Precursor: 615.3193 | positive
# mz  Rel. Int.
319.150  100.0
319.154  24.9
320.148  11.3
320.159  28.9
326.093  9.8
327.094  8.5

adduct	[2M+Na]+
neutral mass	296.1637
formula	C17H20N4O
precursor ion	C34H40N8NaO2+
instrument	Bruker timsTOF Pro 2
collision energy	20 eV
ccs	244.5
